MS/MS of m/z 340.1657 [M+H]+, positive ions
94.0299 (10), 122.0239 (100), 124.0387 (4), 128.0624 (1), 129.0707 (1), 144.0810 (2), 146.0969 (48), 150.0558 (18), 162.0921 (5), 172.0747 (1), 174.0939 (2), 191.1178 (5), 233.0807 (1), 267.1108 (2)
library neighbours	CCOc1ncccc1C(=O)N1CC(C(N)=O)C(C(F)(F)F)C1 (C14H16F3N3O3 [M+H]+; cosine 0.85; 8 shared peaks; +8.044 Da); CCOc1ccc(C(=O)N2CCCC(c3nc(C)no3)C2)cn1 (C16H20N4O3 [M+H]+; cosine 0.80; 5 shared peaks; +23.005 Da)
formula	C19H21N3O3
precursor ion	C19H22N3O3+
fragments	191.1178 C11H15N2O+; 162.0921 C10H12NO+; 150.0558 C8H8NO2+; 146.0969 C10H12N+; 124.0387 C6H6NO2+; 122.0239 C6H4NO2+; 94.0299 C5H4NO+
smiles	CCOc1ccc(C(=O)N2CCC(C(N)=O)(c3ccccc3)C2)cn1
name	1-(6-ethoxypyridine-3-carbonyl)-3-phenylpyrrolidine-3-carboxamide
instrument	Bruker timsTOF Pro 2
collision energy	40 eV
ccs	183.8
